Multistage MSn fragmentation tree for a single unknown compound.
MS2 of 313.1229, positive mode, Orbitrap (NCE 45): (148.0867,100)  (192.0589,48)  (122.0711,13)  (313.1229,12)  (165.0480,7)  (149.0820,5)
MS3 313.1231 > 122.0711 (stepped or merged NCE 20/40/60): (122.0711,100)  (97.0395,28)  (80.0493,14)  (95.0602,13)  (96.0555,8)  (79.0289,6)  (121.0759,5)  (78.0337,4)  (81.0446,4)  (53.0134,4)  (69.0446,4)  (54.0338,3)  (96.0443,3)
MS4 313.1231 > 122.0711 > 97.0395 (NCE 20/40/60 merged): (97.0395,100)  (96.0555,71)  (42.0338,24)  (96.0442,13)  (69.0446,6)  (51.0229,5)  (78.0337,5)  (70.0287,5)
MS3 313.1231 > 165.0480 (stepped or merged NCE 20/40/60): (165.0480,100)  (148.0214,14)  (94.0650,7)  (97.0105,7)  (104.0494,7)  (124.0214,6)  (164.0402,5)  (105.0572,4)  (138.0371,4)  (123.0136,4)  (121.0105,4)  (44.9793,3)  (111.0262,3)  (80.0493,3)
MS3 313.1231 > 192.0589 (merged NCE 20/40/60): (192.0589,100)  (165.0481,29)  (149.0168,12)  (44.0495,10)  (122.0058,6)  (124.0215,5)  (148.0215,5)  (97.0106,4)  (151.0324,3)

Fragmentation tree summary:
C15H17N6S+ -(C9H9N3S)-> C6H8N3+
C15H17N6S+ -(C6H7N3)-> C9H10N3S+
Adduct	[M+H]+
Formula	C15H16N6S
Smiles	Cc1csc2c(N3CCN(c4ncccn4)CC3)ncnc12
